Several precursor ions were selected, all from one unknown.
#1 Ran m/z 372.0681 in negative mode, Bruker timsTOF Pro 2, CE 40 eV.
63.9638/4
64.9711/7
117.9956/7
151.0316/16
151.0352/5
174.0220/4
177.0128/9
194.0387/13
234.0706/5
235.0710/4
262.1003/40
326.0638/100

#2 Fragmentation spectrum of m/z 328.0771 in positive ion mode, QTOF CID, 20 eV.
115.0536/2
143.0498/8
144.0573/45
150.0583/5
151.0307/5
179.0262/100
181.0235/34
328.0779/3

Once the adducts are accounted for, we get 327.0699 from 372.0681 as [M+HCOO]-, 327.0698 from 328.0771 as [M+H]+.
1. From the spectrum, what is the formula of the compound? C15H18ClNO3S
2. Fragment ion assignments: from the [M+H]+ precursor, 179.0262 C10H8ClO+, 151.0307 C9H8Cl+, 150.0583 C5H12NO2S+, 143.0498 C10H7O+
3. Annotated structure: C1(c2ccc(Cl)cc2)CC1C(=O)NC1CCS(=O)(=O)CC1
